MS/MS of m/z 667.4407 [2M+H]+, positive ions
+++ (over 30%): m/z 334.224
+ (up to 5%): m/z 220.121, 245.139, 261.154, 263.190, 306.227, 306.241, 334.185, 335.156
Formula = C17H27N5O2
Fragments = 334.224 C17H28N5O2+
Groups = lactam, alcohol, piperazine, pyrrolidine, pyrimidine
Smiles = CC(C)C1(CO)CCN(c2cc(N3CCN(C)C(=O)C3)ncn2)C1
Instrument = Bruker timsTOF Pro 2
Collision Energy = 60 eV
Ccs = 257.6
